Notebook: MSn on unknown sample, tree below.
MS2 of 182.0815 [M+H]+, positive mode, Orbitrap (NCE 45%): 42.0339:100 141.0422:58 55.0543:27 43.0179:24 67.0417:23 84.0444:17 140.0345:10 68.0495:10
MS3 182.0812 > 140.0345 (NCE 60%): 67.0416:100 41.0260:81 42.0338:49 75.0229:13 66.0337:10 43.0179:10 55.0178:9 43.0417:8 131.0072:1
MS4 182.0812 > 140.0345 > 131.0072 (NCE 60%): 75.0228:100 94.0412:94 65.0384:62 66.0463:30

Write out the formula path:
C9H12NO3+ -(C3H6)-> C6H6NO3+
- Give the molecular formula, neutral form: C9H11NO3
- Deduced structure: Cc1nc(CC2CC2)oc1C(=O)O
